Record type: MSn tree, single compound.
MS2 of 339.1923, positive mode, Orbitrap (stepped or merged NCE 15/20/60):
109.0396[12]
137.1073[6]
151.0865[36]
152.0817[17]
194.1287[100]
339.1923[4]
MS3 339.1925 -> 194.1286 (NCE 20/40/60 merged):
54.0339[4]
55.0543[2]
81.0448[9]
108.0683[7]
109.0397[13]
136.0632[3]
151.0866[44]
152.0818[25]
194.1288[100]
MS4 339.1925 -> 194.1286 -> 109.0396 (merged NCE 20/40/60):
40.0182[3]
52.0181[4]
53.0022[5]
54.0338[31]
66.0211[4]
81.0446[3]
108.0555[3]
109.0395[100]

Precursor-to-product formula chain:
C18H23N6O+ -(C8H7N3)-> C10H16N3O+ -(C5H11N)-> C5H5N2O+
{"adduct": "[M+H]+", "formula": "C18H22N6O", "smiles": "CC(C)c1cc(C(=O)NCCn2cc(-c3ccccc3)nn2)n(C)n1"}
